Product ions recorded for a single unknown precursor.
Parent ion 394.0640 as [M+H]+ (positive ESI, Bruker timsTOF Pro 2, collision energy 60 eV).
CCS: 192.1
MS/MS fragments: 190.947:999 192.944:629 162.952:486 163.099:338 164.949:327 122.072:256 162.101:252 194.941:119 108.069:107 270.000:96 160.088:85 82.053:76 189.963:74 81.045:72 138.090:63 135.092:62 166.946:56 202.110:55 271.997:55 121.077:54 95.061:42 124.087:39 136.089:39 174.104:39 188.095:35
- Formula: C17H14Cl2FN5O
- Enter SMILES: Cc1cc(-n2nc(C)cc2NC(=O)c2cc(F)c(Cl)cc2Cl)nc(C)n1
